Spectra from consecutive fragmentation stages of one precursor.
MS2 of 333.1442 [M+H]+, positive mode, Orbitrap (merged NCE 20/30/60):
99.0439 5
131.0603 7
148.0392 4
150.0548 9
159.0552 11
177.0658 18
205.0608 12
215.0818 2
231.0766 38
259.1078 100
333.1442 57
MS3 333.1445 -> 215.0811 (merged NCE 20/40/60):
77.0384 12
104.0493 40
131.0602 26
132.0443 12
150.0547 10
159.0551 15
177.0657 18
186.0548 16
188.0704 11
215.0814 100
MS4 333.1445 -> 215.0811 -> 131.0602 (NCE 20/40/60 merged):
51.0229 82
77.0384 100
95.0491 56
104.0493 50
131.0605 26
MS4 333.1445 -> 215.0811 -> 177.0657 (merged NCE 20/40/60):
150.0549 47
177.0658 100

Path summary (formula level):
C17H21N2O5+ -(C5H10O3)-> C12H11N2O2+ -(C4H4O2)-> C8H7N2+
C17H21N2O5+ -(C5H10O3)-> C12H11N2O2+ -(C3H2)-> C9H9N2O2+
{"formula": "C17H20N2O5", "smiles": "CCOC(=O)C(CC)c1cc2n(c(=O)c1C#N)CCC21OCCO1"}
